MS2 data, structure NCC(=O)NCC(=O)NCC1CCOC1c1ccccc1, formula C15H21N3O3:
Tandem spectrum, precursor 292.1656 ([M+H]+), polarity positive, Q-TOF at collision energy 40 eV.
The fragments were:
160.1122 52 C11H14N+
160.1097 43 C6H14N3O2+
143.0863 353 C11H11+
143.0814 108 C6H11N2O2+
131.0864 44 C10H11+
128.0626 891 C10H8+
127.0550 21 C10H7+
122.0626 32
117.0763 29
117.0656 42 C4H9N2O2+
115.0525 463
109.0992 31
103.0544 57 C8H7+
91.0541 143 C7H7+
87.0560 999 C3H7N2O+
